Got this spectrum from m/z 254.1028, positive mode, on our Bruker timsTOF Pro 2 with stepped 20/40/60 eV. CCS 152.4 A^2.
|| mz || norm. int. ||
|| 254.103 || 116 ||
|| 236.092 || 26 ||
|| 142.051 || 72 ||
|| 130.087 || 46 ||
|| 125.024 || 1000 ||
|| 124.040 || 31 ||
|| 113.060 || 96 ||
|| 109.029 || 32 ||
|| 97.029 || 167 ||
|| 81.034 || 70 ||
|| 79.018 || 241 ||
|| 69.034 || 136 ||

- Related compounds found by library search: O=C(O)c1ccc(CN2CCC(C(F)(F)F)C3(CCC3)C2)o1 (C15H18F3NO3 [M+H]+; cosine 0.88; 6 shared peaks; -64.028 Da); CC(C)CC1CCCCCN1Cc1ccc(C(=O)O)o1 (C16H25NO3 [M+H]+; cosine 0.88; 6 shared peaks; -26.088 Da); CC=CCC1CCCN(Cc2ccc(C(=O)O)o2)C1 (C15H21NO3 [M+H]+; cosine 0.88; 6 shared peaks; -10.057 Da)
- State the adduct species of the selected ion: [M+H]+
- What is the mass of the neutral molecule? 253.0950
- Predicted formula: C12H15NO5
- From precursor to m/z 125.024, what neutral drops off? C6H11NO2
- Resolved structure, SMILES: C1OCCC1CC(=O)NCc1ccc(C(=O)O)o1
- What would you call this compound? 5-{[2-(oxolan-3-yl)acetamido]methyl}furan-2-carboxylic acid
